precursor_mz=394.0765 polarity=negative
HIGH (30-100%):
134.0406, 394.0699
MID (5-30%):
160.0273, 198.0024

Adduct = [M+Cl]-
Formula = C15H22ClN3O3S
Precursor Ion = C15H22Cl2N3O3S-
Smiles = CCN1CCN(C(=O)NCCS(=O)(=O)c2ccc(Cl)cc2)CC1
Instrument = Orbitrap ID-X
Collision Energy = merged NCE 15/20/60
